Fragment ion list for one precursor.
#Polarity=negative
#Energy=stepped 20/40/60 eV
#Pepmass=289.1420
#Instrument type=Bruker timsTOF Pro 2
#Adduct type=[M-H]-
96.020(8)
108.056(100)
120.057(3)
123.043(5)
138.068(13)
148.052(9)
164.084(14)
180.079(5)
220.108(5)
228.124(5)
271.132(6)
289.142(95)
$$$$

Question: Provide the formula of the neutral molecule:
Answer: C13H18N6O2
Question: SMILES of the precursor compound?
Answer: C1(c2ncn[nH]2)CCC(CNc2cc(C)nc(OC)n2)O1
Question: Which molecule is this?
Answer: 2-methoxy-6-methyl-N-{[(2R,5S)-5-(1H-1,2,4-triazol-5-yl)oxolan-2-yl]methyl}pyrimidin-4-amine
